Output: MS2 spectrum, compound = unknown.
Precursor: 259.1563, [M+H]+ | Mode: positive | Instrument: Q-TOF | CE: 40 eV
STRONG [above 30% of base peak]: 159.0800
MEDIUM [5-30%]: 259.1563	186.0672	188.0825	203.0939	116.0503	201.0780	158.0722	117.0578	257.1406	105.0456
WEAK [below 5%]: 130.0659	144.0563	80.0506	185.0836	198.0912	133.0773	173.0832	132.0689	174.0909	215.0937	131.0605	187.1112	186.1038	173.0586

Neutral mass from [M+H]+: 259.1563 - 1.0073 = 258.1490 Da.
Filtering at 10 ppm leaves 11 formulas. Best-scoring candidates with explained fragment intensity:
C6H20ClFN8 +2.6 ppm, 31%
C14H18N4O +3.7 ppm, 100%
C14H26S2 +5.5 ppm, 14%
C9H18F4N4 +8.8 ppm, 78%
C7H15FN10 +9.7 ppm, 84%
Unlike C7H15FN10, C14H18N4O can explain m/z 186.0672, namely as C10H8N3O+.
Best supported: C14H18N4O, mass error +3.7 ppm, RDBE 8.
So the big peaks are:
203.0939 C10H11N4O+, loss of butene (C4H8)
201.0780 C10H9N4O+, loss of C4H10
188.0825 C10H10N3O+, loss of C4H9N
186.0672 C10H8N3O+, loss of C4H11N
158.0722 C9H8N3+, loss of C5H11NO
Portions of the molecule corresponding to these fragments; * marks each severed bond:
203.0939 *NC(=O)c1cn(C)nc1-c1ccncc1
201.0780 *NC(=O)c1cn(C)nc1-c1ccncc1
188.0825 *C(=O)c1cn(C)nc1-c1ccncc1
186.0672 *C(=O)c1cn(C)nc1-c1ccncc1
Structure: CC(C)CNC(=O)c1cn(C)nc1-c1ccncc1 (C14H18N4O).
